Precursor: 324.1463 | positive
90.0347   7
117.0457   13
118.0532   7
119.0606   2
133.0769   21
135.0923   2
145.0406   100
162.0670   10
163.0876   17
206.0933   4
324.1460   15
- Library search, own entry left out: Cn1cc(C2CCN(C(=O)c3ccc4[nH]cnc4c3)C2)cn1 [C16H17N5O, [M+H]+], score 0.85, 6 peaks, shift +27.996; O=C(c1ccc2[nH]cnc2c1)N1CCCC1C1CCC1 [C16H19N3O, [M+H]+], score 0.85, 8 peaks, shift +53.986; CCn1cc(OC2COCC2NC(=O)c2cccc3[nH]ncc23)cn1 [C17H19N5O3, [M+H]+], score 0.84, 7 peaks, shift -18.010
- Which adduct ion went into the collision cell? [M+H]+
- Possible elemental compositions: C17H17N5O2 (+2.5 ppm), C14H21ClF3N3 (+4.4 ppm), C9H21N7O4S (+4.5 ppm), C12H17F4N5O (+6.5 ppm); 35 CHNOPSFCl formulas within 10 ppm
- Neutral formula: C17H17N5O2
- SMILES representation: C1CC(NC(=O)c2ccc3cccnn23)(c2ncccn2)CCO1
- MS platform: Bruker timsTOF Pro 2
- CE: stepped 20/40/60 eV
- Collision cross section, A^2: 171.8
